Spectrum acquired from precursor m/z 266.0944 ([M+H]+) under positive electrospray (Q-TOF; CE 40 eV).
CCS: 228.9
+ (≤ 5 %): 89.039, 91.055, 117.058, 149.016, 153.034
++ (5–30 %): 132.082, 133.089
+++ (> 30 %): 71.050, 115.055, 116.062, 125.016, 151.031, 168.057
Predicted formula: C14H16ClNO2. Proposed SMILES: O=C(NC1CC1c1cccc(Cl)c1)C1CCCO1. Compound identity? N-[(1R,2S)-2-(3-chlorophenyl)cyclopropyl]oxolane-2-carboxamide.
